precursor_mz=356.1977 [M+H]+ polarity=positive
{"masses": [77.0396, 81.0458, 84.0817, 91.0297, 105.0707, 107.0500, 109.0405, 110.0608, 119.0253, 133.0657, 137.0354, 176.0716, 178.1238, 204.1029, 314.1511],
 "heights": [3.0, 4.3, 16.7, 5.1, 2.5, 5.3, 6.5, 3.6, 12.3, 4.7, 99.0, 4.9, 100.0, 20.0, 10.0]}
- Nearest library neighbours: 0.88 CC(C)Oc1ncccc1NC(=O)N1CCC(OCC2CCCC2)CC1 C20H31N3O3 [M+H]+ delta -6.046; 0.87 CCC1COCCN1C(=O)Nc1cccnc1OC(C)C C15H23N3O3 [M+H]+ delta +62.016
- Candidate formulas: C11H27FN7O3P (+2.0 ppm), C17H32ClF2NS (-2.2 ppm), C20H25N3O3 (+2.3 ppm), C10H29N9OS2 (-9.1 ppm); 43 CHNOPSFCl formulas within 10 ppm
- Which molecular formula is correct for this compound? C20H25N3O3
- Can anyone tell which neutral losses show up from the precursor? C3H6 (propene) to 314.1511
- Motif-indicating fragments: 84.0817 = tetrahydropyridinium (piperidine type)
- Groups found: urea, benzene ring, pyridine, piperidine
- Tentative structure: CC(C)Oc1ncccc1NC(=O)N1CCC(Oc2ccccc2)CC1
- Instrument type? Bruker timsTOF Pro 2
- Energy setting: 20/40/60 eV combined
- Collision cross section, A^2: 195.4
